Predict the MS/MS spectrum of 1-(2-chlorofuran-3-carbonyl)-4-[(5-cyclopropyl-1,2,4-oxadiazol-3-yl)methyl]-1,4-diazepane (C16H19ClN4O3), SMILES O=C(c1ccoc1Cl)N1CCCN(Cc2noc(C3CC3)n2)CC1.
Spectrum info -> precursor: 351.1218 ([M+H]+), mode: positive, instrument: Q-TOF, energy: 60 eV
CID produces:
'198.0321': 158; '162.0556': 280; '128.9743': 999; '118.0291': 163; '86.9633': 87; '72.9838': 43
